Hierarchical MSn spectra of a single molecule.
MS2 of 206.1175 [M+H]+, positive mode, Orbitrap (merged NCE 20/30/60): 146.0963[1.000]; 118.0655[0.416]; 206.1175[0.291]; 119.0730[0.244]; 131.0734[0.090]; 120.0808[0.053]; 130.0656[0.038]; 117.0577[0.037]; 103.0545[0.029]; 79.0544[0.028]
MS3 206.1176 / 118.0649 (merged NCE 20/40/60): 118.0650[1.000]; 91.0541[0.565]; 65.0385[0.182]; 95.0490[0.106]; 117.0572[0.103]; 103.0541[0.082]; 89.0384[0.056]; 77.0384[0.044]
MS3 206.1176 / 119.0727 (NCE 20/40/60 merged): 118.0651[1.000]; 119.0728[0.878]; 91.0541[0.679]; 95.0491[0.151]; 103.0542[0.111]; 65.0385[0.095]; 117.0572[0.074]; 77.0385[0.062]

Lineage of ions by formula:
C12H16NO2+, minus C4H8O2 gives C8H8N+
C12H16NO2+, minus C4H7O2 gives C8H9N+
{"formula": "C12H15NO2", "smiles": "CC(CC(=O)O)N1CCc2ccccc21"}
